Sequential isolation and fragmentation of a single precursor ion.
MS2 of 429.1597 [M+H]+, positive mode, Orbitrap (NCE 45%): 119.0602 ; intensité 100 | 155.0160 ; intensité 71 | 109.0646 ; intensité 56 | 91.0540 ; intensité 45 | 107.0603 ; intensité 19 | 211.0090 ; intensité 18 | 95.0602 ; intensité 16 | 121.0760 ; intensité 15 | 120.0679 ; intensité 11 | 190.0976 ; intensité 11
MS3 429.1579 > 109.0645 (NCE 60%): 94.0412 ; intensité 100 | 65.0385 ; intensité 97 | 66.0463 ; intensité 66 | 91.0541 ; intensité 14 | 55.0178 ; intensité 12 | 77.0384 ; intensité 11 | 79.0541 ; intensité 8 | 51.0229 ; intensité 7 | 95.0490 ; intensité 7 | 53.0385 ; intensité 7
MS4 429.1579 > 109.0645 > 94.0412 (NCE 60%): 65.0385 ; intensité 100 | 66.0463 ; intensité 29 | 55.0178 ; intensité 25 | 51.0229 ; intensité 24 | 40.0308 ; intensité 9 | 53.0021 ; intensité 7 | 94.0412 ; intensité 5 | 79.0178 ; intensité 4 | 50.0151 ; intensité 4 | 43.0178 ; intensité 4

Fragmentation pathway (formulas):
C21H25N4O4S+ -(C14H16N4O3S)-> C7H9O+ -(CH3)-> C6H6O+
{"formula": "C21H24N4O4S", "name": "1-(4-METHYLBENZENESULFONYL)-5-[4-(PYRIDIN-2-YL)PIPERAZINE-1-CARBONYL]PYRROLIDIN-2-ONE", "smiles": "Cc1ccc(S(=O)(=O)N2C(=O)CCC2C(=O)N2CCN(c3ccccn3)CC2)cc1"}
